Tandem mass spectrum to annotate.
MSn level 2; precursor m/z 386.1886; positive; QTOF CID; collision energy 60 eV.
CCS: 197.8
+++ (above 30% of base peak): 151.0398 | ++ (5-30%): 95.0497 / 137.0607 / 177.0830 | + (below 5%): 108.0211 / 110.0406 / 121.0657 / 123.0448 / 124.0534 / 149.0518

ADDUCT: [M+H]+
NEUTRAL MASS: 385.1802
PRECURSOR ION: C21H25FN3O3+
FRAGMENTS: 177.0830 C10H10FN2+, 151.0398 C8H7O3+
FORMULA: C21H24FN3O3
RDBE: 11
GROUPS: amide, methoxy, benzene ring, imidazole, aryl fluoride
SMILES: n1(C)c(CCNC(=O)c2ccc(OC)cc2OCCC)nc2cc(F)ccc21
